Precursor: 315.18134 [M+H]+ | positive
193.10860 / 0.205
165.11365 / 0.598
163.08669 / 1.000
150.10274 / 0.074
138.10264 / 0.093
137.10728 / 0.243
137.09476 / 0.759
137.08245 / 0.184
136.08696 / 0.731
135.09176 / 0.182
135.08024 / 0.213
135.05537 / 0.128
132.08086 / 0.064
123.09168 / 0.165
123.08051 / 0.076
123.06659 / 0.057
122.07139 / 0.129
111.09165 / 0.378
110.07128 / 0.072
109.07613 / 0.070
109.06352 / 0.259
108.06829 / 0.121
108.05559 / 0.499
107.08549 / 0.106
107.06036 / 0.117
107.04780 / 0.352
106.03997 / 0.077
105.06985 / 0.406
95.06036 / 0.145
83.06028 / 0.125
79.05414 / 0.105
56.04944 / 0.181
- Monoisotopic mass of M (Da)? 314.1743
- Candidate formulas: C17H22N4O2 (-0.7 ppm), C14H26ClF3N2 (+1.3 ppm), C12H22F4N4O (+3.5 ppm), C16H26O6 (+3.6 ppm), C11H28Cl2N6 (-3.8 ppm); 16 CHNOPSFCl formulas within 5 ppm
- Neutral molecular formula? C17H22N4O2
- Enter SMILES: O=C(COc1cccc(C)c1C)NN=Cc1cn(CC)nc1C
- Which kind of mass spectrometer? Orbitrap ID-X
- Which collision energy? 60% (normalized)
